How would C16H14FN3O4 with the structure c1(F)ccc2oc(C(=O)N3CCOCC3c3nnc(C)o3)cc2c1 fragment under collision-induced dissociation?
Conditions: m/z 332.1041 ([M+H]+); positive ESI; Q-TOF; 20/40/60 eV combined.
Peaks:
163.0200   100% C9H4FO2+; 248.0721   30% C13H11FNO3+; 107.0301   27% C7H4F+; 247.0519   5%; 332.1046   5% C16H15FN3O4+
CCS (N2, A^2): 175.7
